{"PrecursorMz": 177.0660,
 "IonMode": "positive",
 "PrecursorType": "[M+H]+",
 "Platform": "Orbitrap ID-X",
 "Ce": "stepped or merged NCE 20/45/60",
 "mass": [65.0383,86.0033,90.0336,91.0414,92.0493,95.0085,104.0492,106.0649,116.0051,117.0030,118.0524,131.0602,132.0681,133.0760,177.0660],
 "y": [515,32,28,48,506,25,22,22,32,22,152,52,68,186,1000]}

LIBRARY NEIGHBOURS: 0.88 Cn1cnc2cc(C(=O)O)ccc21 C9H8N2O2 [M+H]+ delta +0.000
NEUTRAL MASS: 176.0586
FORMULA: C9H8N2O2
FRAGMENTS: 133.0760 C8H9N2+; 132.0681 C8H8N2+; 131.0602 C8H7N2+; 118.0524 C7H6N2+
RDBE: 7
GROUPS: carboxylic acid, benzene ring, pyrazole
SMILES: Cn1nc2ccccc2c1C(=O)O
